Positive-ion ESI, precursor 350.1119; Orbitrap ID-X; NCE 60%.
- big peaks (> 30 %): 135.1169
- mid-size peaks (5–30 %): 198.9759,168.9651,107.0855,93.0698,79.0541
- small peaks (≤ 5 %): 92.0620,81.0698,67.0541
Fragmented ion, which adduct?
[M+H]+
What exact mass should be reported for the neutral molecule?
349.1041
Which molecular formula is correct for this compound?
C18H24BrNO
What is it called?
ABMA
Best-matching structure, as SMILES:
COc1ccc(Br)cc1CNC12CC3CC(CC(C3)C1)C2
